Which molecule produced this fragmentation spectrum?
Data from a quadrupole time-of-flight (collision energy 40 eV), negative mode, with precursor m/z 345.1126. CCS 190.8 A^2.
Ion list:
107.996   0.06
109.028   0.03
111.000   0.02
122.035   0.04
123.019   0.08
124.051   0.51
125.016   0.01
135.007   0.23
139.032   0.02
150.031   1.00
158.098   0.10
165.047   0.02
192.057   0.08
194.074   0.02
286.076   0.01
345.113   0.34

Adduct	[M-H]-
Formula	C17H19ClN4O2
Smiles	COc1nccc(NC(=O)N2CCC(c3ccc(Cl)cc3)CC2)n1
